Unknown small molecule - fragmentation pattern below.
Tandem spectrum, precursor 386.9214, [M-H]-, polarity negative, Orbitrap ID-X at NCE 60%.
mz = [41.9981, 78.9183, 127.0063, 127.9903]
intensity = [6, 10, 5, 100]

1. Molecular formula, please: C13H10BrClN2O3S
2. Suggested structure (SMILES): O=C(Cc1ccc(Br)cc1)NS(=O)(=O)c1ccc(Cl)cn1
